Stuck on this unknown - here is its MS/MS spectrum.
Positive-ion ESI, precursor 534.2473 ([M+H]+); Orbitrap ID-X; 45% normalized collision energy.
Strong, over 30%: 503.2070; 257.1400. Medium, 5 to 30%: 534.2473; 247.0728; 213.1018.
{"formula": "C30H30F3N5O", "groups": "amide; secondary amine; aniline nitrogen; benzene ring; piperazine; pyrazole; trifluoromethyl", "name": "ILK-IN-2", "smiles": "CNC(=O)CCc1cc(-c2ccc(-c3ccc(C(F)(F)F)cc3)cc2)nn1-c1ccc(N2CCNCC2)cc1"}
